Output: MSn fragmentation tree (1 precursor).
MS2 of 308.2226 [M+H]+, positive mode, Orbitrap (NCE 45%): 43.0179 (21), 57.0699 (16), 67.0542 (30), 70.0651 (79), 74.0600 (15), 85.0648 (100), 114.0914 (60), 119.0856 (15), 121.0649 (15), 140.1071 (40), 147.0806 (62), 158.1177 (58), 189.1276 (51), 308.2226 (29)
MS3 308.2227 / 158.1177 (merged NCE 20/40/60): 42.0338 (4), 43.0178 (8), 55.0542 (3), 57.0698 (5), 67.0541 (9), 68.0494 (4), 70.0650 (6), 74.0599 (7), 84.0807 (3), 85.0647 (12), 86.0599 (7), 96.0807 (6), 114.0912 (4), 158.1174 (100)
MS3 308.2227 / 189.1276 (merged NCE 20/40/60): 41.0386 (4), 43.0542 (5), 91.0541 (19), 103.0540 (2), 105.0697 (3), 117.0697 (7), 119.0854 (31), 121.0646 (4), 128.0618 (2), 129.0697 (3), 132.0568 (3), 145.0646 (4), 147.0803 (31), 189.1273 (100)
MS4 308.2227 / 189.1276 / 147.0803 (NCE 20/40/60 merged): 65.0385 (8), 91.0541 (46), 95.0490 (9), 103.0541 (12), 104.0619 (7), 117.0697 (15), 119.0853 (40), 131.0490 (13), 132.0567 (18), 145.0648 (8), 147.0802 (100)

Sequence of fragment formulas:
C18H30NO3+, minus C10H14O gives C8H16NO2+
C18H30NO3+, minus C5H13NO2 gives C13H17O+, minus C3H6 gives C10H11O+
formula: C18H29NO3
smiles: Cc1ccc(C(C)C)c(OCC(O)CNCC2CCCO2)c1
